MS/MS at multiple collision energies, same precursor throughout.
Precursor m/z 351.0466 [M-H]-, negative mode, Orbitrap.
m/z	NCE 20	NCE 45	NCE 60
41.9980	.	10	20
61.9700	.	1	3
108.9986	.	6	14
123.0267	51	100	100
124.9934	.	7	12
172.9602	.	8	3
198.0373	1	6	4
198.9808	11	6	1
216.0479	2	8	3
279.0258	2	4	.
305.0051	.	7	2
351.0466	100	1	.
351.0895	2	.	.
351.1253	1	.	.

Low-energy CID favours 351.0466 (C15H15N2O4S2-), whereas high-energy CID favours 123.0267 (C7H7S-).
{"formula": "C15H16N2O4S2", "smiles": "CCOC(=O)NS(=O)(=O)c1cnccc1Sc1cccc(C)c1"}
